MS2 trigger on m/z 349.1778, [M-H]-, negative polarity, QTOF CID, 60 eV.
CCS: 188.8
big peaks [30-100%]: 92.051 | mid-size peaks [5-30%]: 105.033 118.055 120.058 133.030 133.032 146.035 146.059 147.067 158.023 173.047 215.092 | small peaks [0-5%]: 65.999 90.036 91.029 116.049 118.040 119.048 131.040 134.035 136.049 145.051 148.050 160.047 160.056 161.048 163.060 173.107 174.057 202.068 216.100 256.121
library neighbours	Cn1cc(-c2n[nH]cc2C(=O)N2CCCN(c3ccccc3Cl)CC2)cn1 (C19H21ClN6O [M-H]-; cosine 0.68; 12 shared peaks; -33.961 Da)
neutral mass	350.1855
formula	C19H22N6O
smiles	Cn1cc(-c2n[nH]cc2C(=O)N2CCCC(Nc3ccccc3)C2)cn1
name	1-{1'-methyl-1H,1'H-[3,4'-bipyrazole]-4-carbonyl}-N-phenylpiperidin-3-amine
